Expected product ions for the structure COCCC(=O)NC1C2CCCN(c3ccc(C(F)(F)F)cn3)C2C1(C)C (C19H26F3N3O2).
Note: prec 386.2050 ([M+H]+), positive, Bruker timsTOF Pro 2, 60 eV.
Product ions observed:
77.0396 147
91.0550 150
93.0707 220
146.0219 252 C6H3F3N+
163.0489 153 C6H6F3N2+
175.0484 999 C7H6F3N2+
201.0650 158
212.0572 394
213.0642 198 C10H8F3N2+
215.0796 162 C10H10F3N2+
225.0642 130 C11H8F3N2+
227.0801 456 C11H10F3N2+
239.0799 346 C12H10F3N2+
253.0956 236 C13H12F3N2+
267.1112 153 C14H14F3N2+
268.1188 114 C14H15F3N2+
